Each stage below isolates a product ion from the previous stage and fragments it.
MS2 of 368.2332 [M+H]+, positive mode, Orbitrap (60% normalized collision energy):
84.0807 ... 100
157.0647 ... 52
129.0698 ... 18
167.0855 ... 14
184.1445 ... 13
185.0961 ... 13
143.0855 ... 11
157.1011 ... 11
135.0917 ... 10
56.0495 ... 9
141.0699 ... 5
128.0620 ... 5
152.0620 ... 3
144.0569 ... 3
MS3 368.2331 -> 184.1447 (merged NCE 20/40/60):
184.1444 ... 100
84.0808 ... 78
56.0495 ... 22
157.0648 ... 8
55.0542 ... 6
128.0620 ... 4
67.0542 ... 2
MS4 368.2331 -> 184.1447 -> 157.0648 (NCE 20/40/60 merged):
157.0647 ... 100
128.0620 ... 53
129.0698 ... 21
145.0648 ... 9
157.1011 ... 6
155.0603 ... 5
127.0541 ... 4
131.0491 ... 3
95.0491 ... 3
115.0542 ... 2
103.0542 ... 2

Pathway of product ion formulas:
C22H30N3O2+ -(C13H12O)-> C9H18N3O+
What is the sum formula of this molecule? C22H29N3O2
Translate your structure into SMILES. C1CCc2ccccc2C12CC2C(=O)N1CCCC(N2CCNCC2=O)C1
